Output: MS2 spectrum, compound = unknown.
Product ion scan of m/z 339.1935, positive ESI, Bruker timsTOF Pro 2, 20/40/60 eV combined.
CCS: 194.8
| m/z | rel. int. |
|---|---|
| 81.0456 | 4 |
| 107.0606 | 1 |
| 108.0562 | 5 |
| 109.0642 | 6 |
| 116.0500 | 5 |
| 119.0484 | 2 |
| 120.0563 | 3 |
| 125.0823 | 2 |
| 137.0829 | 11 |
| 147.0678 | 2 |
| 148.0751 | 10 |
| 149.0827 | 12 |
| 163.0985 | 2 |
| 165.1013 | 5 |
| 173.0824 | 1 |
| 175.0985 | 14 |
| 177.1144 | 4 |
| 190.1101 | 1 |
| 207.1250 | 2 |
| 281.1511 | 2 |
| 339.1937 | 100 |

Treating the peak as [M+H]+ leaves a neutral of 339.1935 - 1.0073 = 338.1862 Da.
Candidates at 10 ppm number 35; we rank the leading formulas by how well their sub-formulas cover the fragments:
C18H22N6O +2.1 ppm, 100%
C16H27N4O2P -2.8 ppm, 100%
C17H26N2O5 +6.1 ppm, 100%
No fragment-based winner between C18H22N6O and C17H26N2O5; C18H22N6O is assigned (+2.1 ppm, RDBE 11).
My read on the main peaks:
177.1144 C9H13N4+, loss of C9H10N2O
175.0985 C9H11N4+, loss of C9H12N2O
149.0827 C7H9N4+, loss of C11H14N2O
137.0829 C6H9N4+, loss of C12H14N2O
116.0500 C8H6N+, loss of C10H17N5O
108.0562 C5H6N3+, loss of C13H17N3O
81.0456 C4H5N2+, loss of C14H18N4O
Cleavage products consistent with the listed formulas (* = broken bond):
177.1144 *C1CN(c2ccnc(NC)n2)CC1*
175.0985 *C1CN(c2ccnc(NC)n2)CC1*
149.0827 *CN(C*)c1ccnc(NC)n1
116.0500 *Cc1ccc(C#N)cc1
These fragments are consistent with rac-4-({[(3R,4S)-4-methoxy-1-[2-(methylamino)pyrimidin-4-yl]pyrrolidin-3-yl]amino}methyl)benzonitrile, C18H22N6O (CNc1nccc(N2CC(NCc3ccc(C#N)cc3)C(OC)C2)n1).
